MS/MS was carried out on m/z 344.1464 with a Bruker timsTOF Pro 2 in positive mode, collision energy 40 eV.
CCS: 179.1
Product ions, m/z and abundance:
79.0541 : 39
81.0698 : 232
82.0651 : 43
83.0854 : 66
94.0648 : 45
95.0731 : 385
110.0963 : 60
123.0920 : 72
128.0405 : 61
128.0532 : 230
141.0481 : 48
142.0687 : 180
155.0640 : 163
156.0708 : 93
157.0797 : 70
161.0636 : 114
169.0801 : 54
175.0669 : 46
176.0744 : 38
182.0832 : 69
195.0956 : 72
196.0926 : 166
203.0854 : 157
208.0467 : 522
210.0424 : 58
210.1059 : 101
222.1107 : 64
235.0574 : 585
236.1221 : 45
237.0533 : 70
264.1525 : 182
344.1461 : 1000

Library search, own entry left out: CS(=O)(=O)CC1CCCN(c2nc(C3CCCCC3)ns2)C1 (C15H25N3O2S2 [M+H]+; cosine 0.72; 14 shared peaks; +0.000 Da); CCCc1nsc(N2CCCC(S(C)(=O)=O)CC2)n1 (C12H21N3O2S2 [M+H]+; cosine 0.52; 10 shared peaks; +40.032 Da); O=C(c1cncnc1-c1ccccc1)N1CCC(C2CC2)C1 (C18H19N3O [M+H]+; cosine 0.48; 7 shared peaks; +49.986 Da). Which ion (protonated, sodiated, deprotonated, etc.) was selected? [M+H]+. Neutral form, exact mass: 343.1388. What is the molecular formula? C15H25N3O2S2. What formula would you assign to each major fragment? 264.1525 C14H22N3S+; 210.1059 C10H16N3S+; 161.0636 C7H13O2S+; 156.0708 C7H12N2S+; 155.0640 C7H11N2S+; 128.0532 C6H10NS+; 95.0731 C6H9N+; 81.0698 C6H9+. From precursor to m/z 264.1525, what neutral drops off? CH4O2S. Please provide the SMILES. CS(=O)(=O)CC1CCN(c2nc(C3CCCCC3)ns2)CC1.
